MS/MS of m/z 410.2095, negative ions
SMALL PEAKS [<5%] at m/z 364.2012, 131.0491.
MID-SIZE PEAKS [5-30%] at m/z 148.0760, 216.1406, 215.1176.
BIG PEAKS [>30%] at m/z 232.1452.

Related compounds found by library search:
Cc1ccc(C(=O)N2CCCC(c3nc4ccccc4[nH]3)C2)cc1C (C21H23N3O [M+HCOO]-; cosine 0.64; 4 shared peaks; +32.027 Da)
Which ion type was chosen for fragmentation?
[M+HCOO]-
Formulas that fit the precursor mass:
C22H27N3O2 (+2.7 ppm), C19H31ClF3N (+4.3 ppm), C15H24FN9O (+6.9 ppm); 33 CHNOPSFCl formulas within 10 ppm
Which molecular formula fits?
C22H27N3O2
Proposed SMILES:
Cc1cncc(CNC(=O)C2CCN(C(=O)CCc3ccccc3)CC2)c1
Putative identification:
N-[(5-methylpyridin-3-yl)methyl]-1-(3-phenylpropanoyl)piperidine-4-carboxamide
MS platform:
Bruker timsTOF Pro 2
CE:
40 eV
Collision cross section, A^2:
220.2
